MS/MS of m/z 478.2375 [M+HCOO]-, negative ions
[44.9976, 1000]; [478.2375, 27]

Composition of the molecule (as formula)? C23H35N3O3S
Candidate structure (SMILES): O=C(NCCCN1CCOCC1)C1CCc2sc(C(=O)N3CCCCCC3)cc2C1
Name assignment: 2-(AZEPANE-1-CARBONYL)-N-[3-(MORPHOLIN-4-YL)PROPYL]-4,5,6,7-TETRAHYDRO-1-BENZOTHIOPHENE-5-CARBOXAMIDE
Which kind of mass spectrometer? Orbitrap ID-X
Energy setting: stepped or merged NCE 15/20/60
